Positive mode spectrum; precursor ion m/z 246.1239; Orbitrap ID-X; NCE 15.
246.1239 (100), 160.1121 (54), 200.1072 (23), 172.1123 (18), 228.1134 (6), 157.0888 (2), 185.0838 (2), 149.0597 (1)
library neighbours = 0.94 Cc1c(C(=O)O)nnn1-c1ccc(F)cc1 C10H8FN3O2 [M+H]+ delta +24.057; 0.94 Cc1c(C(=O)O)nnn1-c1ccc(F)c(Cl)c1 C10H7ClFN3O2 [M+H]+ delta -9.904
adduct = [M+H]+
candidate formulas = C13H15N3O2 (+0.8 ppm), C8H18F3N3S (-3.0 ppm), C10H16FN3O3 (-3.9 ppm), C8H16ClN7 (+4.3 ppm); 6 CHNOPSFCl formulas within 5 ppm
formula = C13H15N3O2
precursor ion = C13H16N3O2+
fragments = 228.1134 C13H14N3O+
neutral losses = H2O (water) to 228.1134
smiles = Cc1ccc(-n2nnc(C(=O)O)c2C(C)C)cc1
